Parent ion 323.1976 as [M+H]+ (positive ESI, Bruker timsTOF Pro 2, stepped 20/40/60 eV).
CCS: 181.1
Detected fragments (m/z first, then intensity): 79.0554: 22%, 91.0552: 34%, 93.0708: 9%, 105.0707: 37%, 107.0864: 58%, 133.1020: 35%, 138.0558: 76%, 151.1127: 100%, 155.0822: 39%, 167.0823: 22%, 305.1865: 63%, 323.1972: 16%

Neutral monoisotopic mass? 322.1893. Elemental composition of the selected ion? C17H27N2O4+. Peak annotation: 305.1865 C17H25N2O3+, 151.1127 C10H15O+, 138.0558 C7H8NO2+. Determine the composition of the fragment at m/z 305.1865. C17H25N2O3+. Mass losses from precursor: H2O (water) to 305.1865. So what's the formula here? C17H26N2O4. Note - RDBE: 6. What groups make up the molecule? amide, alcohol. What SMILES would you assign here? CC(C)c1cc(C(=O)NCC2CCC3(CCOCC3)C2O)no1.
